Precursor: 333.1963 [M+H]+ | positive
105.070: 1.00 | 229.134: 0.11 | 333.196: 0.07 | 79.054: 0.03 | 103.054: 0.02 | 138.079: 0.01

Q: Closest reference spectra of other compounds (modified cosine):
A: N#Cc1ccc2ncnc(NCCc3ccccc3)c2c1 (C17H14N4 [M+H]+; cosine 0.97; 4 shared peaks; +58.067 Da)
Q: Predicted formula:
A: C22H24N2O
Q: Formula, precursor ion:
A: C22H25N2O+
Q: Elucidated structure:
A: c1(CCNc2cc(C)n(CCc3ccccc3)c(=O)c2)ccccc1
Q: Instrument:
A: Orbitrap ID-X
Q: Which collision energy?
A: NCE 45%
